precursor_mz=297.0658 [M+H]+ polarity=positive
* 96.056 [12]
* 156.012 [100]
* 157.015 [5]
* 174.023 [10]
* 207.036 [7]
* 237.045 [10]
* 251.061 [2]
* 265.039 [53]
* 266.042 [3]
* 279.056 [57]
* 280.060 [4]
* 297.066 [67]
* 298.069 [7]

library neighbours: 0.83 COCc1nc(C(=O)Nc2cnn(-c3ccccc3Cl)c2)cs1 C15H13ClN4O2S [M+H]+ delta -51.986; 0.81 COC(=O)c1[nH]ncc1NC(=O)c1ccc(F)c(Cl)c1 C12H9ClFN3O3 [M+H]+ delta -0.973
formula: C11H12N4O4S
rdbe: 8
name: 2-{3-[2-(methoxymethyl)-1,3-thiazole-4-amido]-1H-pyrazol-1-yl}acetic acid
smiles: COCc1nc(C(=O)Nc2ccn(CC(=O)O)n2)cs1
instrument: Bruker timsTOF Pro 2
collision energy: 20 eV
ccs: 168.4
